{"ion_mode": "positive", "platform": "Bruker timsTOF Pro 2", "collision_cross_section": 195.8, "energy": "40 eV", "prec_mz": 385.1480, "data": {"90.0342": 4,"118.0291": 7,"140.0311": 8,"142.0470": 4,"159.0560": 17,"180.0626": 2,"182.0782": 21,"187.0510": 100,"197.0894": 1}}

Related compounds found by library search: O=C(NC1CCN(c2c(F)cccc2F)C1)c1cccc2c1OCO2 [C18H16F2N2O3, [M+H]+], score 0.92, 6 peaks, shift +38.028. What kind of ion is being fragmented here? [M+H]+. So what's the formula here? C20H18F2N4O2. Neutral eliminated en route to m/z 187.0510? C10H12F2N2. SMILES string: Cc1nnc(-c2cccc(C(=O)NC3CCN(c4c(F)cccc4F)C3)c2)o1.
